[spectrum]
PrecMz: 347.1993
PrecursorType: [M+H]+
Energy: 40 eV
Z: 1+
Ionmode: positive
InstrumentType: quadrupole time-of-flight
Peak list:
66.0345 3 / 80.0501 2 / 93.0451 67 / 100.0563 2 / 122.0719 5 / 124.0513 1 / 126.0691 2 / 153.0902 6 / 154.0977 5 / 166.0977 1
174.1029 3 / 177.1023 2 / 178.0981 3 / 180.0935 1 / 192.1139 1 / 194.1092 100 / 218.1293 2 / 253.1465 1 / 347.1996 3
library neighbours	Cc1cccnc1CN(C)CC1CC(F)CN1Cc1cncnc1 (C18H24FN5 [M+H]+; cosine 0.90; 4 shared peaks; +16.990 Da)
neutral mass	346.1917
candidate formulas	C17H23FN6O (+0.8 ppm), C16H27F5O2 (-3.2 ppm), C12H26N8O2S (+6.0 ppm); 37 CHNOPSFCl formulas within 10 ppm
formula	C17H23FN6O
smiles	CCn1ccnc(N(C)CC2CC(F)CN2Cc2cncnc2)c1=O
